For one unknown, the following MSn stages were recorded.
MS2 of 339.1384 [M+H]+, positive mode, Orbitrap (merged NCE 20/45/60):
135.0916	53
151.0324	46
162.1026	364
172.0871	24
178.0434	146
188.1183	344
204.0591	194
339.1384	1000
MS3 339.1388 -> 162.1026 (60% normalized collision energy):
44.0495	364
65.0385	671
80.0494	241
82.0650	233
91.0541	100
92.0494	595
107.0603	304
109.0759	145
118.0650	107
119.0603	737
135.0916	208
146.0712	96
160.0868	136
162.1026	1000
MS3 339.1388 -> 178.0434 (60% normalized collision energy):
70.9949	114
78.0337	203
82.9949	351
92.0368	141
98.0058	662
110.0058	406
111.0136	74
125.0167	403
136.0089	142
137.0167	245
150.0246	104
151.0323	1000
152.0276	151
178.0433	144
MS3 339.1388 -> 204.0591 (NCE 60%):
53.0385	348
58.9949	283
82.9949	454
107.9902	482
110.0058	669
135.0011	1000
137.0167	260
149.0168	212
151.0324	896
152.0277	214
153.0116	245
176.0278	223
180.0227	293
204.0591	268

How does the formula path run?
C17H19N6S+ -(C8H7N3S)-> C9H12N3+
C17H19N6S+ -(C9H11N3)-> C8H8N3S+
C17H19N6S+ -(C7H9N3)-> C10H10N3S+
Q: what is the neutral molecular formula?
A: C17H18N6S
Q: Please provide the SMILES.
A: c1cc2sc(N3CCN(c4ncnc5c4CCC5)CC3)nc2cn1
